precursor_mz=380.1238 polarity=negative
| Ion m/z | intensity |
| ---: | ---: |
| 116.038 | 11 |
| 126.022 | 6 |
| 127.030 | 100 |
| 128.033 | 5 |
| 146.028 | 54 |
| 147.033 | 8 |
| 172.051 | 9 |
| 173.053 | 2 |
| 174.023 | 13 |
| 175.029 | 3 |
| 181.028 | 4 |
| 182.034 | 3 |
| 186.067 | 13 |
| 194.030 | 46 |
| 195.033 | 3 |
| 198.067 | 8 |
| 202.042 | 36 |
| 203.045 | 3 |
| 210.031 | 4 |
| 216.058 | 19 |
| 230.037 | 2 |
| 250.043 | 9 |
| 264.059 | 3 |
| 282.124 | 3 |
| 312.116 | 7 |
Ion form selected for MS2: [M-H]-. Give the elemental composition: C18H18F3N3O3. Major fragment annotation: 264.059 C12H8F2N3O2-; 250.043 C11H6F2N3O2-; 198.067 C11H8N3O-; 194.030 C9H4F2N2O-; 186.067 C10H8N3O-; 174.023 C9H3FN2O-; 172.051 C9H6N3O-; 127.030 C8H3N2-. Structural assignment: CCN(Cc1occc1C)C(=O)c1ccc2[nH]c(=O)n(CC(F)(F)F)c2c1. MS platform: Bruker timsTOF Pro 2. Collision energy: 60 eV. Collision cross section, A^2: 187.0.
